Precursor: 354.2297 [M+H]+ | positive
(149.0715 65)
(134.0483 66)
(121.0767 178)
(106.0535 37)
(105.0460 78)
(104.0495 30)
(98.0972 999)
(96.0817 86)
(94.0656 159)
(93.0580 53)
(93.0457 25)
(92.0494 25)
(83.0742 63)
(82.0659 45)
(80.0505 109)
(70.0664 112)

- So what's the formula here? C20H27N5O
- Elucidated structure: CN1CCC(Nc2ccccc2NC(=O)C2CC2c2cnn(C)c2)CC1
- Which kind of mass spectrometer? Bruker timsTOF Pro 2
- CE: 60 eV
- Collision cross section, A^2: 190.9
